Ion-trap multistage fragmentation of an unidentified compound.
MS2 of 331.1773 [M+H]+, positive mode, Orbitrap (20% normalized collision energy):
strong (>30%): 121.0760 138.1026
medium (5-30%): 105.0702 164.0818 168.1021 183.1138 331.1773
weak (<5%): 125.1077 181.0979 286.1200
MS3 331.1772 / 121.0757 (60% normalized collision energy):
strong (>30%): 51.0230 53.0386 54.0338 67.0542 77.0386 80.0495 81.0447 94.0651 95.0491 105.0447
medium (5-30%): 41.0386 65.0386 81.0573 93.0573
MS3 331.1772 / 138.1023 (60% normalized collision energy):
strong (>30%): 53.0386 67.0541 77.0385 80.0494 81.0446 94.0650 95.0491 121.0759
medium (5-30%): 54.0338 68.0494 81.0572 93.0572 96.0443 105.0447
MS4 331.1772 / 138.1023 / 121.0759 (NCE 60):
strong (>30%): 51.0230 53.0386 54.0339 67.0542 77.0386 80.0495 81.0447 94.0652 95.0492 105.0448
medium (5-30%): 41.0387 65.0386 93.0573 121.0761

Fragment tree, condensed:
C17H23N4O3+, minus C10H14N2O3 gives C7H9N2+
C17H23N4O3+, minus C10H11NO3 gives C7H12N3+, minus H3N gives C7H9N2+
formula: C17H22N4O3
smiles: CCOc1ccc(NC(=O)NC2CCc3[nH]ncc3C2)cc1OC
